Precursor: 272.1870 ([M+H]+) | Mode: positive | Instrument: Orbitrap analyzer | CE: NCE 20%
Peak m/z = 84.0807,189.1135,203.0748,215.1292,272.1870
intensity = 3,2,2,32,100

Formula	C15H21N5
Fragments	215.1292 C12H15N4+; 84.0807 C5H10N+
Smiles	CN1CCN(c2nc(N(C)C)c3ccccc3n2)CC1
